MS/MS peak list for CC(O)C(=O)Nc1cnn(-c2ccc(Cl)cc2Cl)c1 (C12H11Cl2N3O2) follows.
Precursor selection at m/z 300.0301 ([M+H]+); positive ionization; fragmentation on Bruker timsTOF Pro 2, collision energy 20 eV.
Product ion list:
high [above 30% of base peak]:
228.0094 [C9H8Cl2N3+]; 256.0041 [C10H8Cl2N3O+]; 300.0305 [C12H12Cl2N3O2+]
mid [5-30%]:
254.0250 [C11H10Cl2N3+]
low [below 5%]:
85.0403; 166.0290; 171.9719
Collision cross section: 168.7
